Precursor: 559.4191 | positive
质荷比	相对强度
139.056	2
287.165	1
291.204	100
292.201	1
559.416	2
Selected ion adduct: [2M+Na]+
Formula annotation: C15H28N2O2
Fragmentation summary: 291.204 C15H28N2NaO2+
Any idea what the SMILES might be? CC(C)(C)NC(=O)N1CCC2(CCC(O)CC2)CC1
MS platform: Bruker timsTOF Pro 2
Collision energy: stepped 20/40/60 eV
CCS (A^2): 256.0
